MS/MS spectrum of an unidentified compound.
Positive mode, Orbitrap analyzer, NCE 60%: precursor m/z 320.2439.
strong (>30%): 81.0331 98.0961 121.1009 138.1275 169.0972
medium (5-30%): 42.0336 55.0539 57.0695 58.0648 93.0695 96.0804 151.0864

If [M+H]+ is correct, the neutral compound is 320.2439 - 1.0073 = 319.2366 Da.
My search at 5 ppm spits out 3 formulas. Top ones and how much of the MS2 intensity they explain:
C17H37NS2 -0.4 ppm, 34%
C17H29N5O -1.8 ppm, 86%
C16H33NO5 +2.4 ppm, 34%
The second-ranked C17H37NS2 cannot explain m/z 151.0864, whereas C17H29N5O assigns it as C8H11N2O+.
On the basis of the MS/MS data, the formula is C17H29N5O (-1.8 ppm; 6 rings and double bonds).
Fragment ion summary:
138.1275 C9H16N+, loss of C8H14N4O
121.1009 C9H13+, loss of C8H17N5O
98.0961 C6H12N+, loss of C11H18N4O
96.0804 C6H10N+, loss of C11H20N4O
93.0695 C7H9+, loss of C10H21N5O
58.0648 C3H8N+, loss of C14H22N4O
57.0695 C4H9+, loss of C13H21N5O; butyl cation
55.0539 C4H7+, loss of C13H23N5O
42.0336 C2H4N+, loss of C15H26N4O
Name: 3-tert-butyl-N'-(2,2,6,6-tetramethyl-4-piperidinylidene)-1H-pyrazole-5-carbohydrazide; Formula: C17H29N5O; SMILES: N(N=C1CC(C)(C)NC(C)(C)C1)C(=O)c1cc(C(C)(C)C)[nH]n1
